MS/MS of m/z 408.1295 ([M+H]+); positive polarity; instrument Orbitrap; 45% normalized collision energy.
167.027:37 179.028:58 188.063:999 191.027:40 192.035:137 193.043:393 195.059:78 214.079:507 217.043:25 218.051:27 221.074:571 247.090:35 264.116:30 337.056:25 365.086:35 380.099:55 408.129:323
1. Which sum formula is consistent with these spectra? C18H19F2N5O2S
2. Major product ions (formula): 221.074 C11H13N2OS+, 214.079 C9H10F2N3O+, 188.063 C7H8F2N3O+
3. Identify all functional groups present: benzene ring; piperazine; thiazole; pyrimidine
4. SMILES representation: CCOc1cccc2sc(N3CCN(c4nc(C(F)F)cc(=O)[nH]4)CC3)nc12
